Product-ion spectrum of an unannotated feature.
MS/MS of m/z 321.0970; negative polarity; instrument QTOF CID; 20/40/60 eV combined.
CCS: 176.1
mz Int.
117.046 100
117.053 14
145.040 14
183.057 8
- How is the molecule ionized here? [M-H]-
- Best-fit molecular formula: C17H14N4O3
- Detected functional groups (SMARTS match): amide; benzene ring; pyridine; pyrimidine
- Structure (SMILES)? CNC(=O)c1ccccc1NC(=O)c1cnc2ccccn2c1=O
- Identity: N-[2-(methylcarbamoyl)phenyl]-4-oxo-4H-pyrido[1,2-a]pyrimidine-3-carboxamide
